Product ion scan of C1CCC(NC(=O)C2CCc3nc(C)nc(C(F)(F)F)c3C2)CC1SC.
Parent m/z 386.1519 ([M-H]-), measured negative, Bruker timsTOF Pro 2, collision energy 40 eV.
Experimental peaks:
[346.141 : 8, 195.075 : 100, 193.060 : 2, 175.068 : 26, 155.062 : 7]
CCS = 178.6
